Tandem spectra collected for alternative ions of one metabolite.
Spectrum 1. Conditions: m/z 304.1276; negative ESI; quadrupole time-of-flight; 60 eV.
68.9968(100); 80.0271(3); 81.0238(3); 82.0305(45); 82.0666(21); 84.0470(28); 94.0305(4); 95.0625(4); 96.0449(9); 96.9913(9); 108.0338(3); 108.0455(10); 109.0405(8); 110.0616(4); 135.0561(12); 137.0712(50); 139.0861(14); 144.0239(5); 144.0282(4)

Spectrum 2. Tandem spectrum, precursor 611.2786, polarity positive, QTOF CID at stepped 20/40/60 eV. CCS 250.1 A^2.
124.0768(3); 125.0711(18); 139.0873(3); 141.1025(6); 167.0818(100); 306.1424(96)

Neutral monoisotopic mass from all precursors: 305.1349 from 304.1276 as [M-H]-; 305.1357 from 611.2786 as [2M+H]+.
Neutral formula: C13H18F3N3O2. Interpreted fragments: from the [M-H]- precursor, 139.0861 C7H11N2O-, 137.0712 C7H9N2O-, 84.0470 C4H6NO-, 82.0666 C5H8N-, 68.9968 CF3-. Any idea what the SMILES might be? O=C(NC(C1CC1)C(F)(F)F)N1CCN2C(=O)CCC2C1.
